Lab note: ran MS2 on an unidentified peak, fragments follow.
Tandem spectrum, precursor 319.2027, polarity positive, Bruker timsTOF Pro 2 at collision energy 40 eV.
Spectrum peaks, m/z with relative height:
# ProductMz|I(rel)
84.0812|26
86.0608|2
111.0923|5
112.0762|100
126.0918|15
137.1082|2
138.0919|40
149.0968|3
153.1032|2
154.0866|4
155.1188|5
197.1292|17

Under [M+H]+, neutral M equals 319.2027 - 1.0073 = 318.1954 Da.
For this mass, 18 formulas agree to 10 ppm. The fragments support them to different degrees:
C15H27FN2O4 -0.2 ppm, 99%
C18H26N2O3 +3.4 ppm, 100%
C13H27ClN6O +6.1 ppm, 99%
C12H27N6O2P +6.6 ppm, 100%
C11H23FN8O2 +8.2 ppm, 100%
Coverage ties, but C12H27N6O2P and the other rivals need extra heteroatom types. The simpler C18H26N2O3 is right (+3.4 ppm; RDBE 7).
Main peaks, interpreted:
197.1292 C10H17N2O2+, loss of C8H10O
138.0919 C8H12NO+, loss of C10H15NO2
126.0918 C7H12NO+, loss of C11H15NO2
112.0762 C6H10NO+, loss of C12H17NO2
84.0812 C5H10N+, loss of C13H17NO3; tetrahydropyridinium (piperidine type)
For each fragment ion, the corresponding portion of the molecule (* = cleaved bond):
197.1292 *CCNC(=O)C1CCCN(C(C)=O)C1
126.0918 *C1CCCN(C(C)=O)C1
84.0812 *C1CCCN(*)C1
Candidate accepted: CC(=O)N1CCCC(C(=O)NCCOc2cc(C)cc(C)c2)C1, C18H26N2O3.
